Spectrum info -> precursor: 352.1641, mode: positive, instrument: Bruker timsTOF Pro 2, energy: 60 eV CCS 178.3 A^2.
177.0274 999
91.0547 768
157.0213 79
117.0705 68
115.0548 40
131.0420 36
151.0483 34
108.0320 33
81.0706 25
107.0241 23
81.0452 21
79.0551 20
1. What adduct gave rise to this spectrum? [M+H]+
2. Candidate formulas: C18H20F3N3O (+2.8 ppm), C21H19F2N3 (+6.0 ppm), C11H17F4N9 (+7.2 ppm); 51 CHNOPSFCl formulas within 10 ppm
3. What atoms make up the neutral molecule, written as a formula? C18H20F3N3O
4. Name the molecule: N-[(1-phenylcyclopentyl)methyl]-1-(2,2,2-trifluoroethyl)-1H-pyrazole-4-carboxamide
5. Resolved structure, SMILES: O=C(NCC1(c2ccccc2)CCCC1)c1cnn(CC(F)(F)F)c1
